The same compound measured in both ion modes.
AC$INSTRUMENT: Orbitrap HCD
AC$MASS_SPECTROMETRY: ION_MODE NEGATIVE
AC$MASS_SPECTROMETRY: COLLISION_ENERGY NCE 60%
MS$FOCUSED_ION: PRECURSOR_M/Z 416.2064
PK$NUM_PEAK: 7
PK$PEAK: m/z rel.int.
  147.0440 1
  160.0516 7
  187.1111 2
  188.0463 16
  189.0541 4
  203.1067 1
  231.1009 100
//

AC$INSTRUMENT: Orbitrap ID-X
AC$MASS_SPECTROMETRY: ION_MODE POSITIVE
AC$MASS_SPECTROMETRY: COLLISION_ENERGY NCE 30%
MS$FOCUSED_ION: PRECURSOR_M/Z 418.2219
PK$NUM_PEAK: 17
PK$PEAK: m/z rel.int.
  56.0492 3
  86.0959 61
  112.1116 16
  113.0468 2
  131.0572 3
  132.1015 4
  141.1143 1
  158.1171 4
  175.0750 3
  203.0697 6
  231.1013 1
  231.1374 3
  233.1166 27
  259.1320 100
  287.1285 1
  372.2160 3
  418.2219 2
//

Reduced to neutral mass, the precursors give 417.2137 from 416.2064 as [M-H]-; 417.2146 from 418.2219 as [M+H]+.
Q: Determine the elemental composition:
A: C23H31NO6
Q: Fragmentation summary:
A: from the [M+H]+ precursor, 259.1320 C16H19O3+; 233.1166 C14H17O3+; 203.0697 C12H11O3+; 112.1116 C7H14N+; 86.0959 C5H12N+
Q: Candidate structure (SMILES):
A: CCCCc1cc(=O)oc2c(C)c(OC(C)C(=O)NC(CC(C)C)C(=O)O)ccc12
Q: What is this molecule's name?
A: EiM07-16987
